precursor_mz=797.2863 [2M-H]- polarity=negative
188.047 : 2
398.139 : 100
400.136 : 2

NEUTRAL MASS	399.1462
FORMULA	C20H22ClN5O2
GROUPS	amide; aniline nitrogen; benzene ring; pyrazole; pyrimidine; aryl chloride
SMILES	Cc1[nH]c2ccnn2c(=O)c1CC(=O)N1CCCN(c2ccccc2Cl)CC1
INSTRUMENT	Bruker timsTOF Pro 2
COLLISION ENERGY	40 eV
CCS	262.1
